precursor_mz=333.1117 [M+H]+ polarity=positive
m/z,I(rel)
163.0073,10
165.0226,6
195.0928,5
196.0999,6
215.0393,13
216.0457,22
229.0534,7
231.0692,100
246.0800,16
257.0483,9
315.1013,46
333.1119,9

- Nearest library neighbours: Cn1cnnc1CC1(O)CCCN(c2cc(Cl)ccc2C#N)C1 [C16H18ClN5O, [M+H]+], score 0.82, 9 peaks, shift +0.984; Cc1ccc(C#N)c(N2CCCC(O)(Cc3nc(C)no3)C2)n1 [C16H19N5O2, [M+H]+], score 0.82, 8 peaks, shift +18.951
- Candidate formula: C16H17ClN4O2
- Molecular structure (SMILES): Cc1noc(CC2(O)CCCN(c3cc(Cl)ccc3C#N)C2)n1
- Instrument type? Bruker timsTOF Pro 2
- CE: 20/40/60 eV combined
- CCS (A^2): 171.5
